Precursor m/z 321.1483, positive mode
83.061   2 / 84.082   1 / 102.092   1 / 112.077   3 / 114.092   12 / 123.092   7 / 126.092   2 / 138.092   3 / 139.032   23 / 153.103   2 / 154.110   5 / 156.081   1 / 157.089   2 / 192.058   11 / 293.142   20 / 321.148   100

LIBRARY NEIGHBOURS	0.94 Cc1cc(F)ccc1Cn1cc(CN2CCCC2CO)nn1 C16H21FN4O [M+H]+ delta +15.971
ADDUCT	[M+H]+
FORMULA	C16H21ClN4O
PRECURSOR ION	C16H22ClN4O+
SMILES	Cc1cc(Cl)ccc1Cn1cc(CN2CCCC2CO)nn1
NAME	[1-({1-[(4-chloro-2-methylphenyl)methyl]-1H-1,2,3-triazol-4-yl}methyl)pyrrolidin-2-yl]methanol
INSTRUMENT	Bruker timsTOF Pro 2
COLLISION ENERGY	20 eV
CCS	182.0
